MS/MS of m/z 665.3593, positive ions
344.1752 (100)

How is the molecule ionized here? [2M+Na]+
Monoisotopic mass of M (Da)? 321.1853
Predicted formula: C17H24FN3O2
Instrument: Bruker timsTOF Pro 2
Collision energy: 40 eV
CCS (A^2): 254.2
